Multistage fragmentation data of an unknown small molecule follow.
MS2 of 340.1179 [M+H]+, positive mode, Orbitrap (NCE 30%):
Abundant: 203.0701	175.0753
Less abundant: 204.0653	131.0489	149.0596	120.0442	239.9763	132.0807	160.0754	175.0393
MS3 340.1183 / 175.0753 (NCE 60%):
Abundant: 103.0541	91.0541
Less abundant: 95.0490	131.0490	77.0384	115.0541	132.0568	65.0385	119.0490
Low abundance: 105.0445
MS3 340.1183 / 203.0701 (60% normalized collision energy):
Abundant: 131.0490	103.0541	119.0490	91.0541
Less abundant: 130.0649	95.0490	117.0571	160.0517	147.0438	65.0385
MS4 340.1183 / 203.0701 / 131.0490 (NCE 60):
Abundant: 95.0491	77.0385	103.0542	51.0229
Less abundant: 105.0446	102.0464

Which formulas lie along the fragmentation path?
C19H18NO5+, minus C8H7NO3 gives C11H11O2+
C19H18NO5+, minus C7H7NO2 gives C12H11O3+, minus C3H4O2 gives C9H7O+
Formula: C19H17NO5
Annotation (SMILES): C1(C(=O)Nc2ccc(C(=O)O)cc2)CC1c1ccc2c(c1)OCCO2
